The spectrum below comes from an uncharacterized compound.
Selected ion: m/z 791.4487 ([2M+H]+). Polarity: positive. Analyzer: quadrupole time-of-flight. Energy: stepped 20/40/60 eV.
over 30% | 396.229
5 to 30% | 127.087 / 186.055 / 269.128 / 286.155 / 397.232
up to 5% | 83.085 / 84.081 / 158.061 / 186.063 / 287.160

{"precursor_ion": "C46H59N6O6+", "diagnostic_ions": "84.081 = tetrahydropyridinium (piperidine type)", "formula": "C23H29N3O3", "rdbe": "11", "groups": "amide, benzene ring, piperidine", "smiles": "Cc1nc(-c2ccccc2)oc1C(=O)N1CCC(NC(=O)CC2CCCC2)CC1"}
